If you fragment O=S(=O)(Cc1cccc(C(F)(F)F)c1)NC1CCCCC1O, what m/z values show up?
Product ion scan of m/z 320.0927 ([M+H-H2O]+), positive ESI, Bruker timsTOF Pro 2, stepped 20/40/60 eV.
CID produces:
MZ <- c(81.071, 83.029, 98.016, 109.045, 119.029, 119.032, 133.027, 159.042, 256.132)
I <- c(3, 3, 3, 32, 2, 2, 3, 100, 11)
ann <- c("C6H9+", NA, NA, "C7H6F+", "C8H4F+", NA, NA, "C8H6F3+", NA)
CCS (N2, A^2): 168.4
